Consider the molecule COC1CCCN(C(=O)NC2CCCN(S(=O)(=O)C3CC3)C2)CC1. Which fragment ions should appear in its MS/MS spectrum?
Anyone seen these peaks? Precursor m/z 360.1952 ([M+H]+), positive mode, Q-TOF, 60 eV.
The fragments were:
mz,intensity,formula
77.039,2,C6H5+
79.055,13,C6H7+
80.050,2,C5H6N+
81.059,2,C5H7N+
81.071,11,C6H9+
82.066,8,C5H8N+
83.073,3,C5H9N+
84.081,11,C5H10N+
96.081,18,C6H10N+
98.097,31,C6H12N+
102.056,100,
112.113,3,C7H14N+
124.077,3,C7H10NO+
130.124,3,C7H16NO+
134.028,5,C4H8NO2S+
156.103,8,C8H14NO2+
Collision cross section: 179.2
